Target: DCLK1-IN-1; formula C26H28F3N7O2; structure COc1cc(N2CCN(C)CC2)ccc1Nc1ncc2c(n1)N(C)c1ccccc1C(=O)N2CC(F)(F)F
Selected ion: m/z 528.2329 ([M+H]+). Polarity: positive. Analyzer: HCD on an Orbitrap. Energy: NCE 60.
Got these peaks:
58.0649(532) C3H8N+|70.0649(999) C4H8N+|71.0727(423) C4H9N+|149.0834(196)|162.0912(360) C10H12NO+|191.1180(547) C11H15N2O+|282.0855(205)|399.1945(260)
